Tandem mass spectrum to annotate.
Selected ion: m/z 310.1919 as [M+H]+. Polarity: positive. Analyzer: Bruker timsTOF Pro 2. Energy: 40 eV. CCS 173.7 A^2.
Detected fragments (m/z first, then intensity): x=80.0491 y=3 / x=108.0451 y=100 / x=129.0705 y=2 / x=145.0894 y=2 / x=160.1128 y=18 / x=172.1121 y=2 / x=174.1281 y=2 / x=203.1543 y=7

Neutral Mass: 309.1841
Precursor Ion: C19H24N3O+
Fragments: 203.1543 C13H19N2+, 160.1128 C11H14N+, 108.0451 C6H6NO+
Formula: C19H23N3O
Rdbe: 10
Groups: amide; tertiary amine; benzene ring; pyrrolidine
Smiles: Cc1[nH]ccc1C(=O)N1CC2CN(C)C(c3ccccc3)C2C1
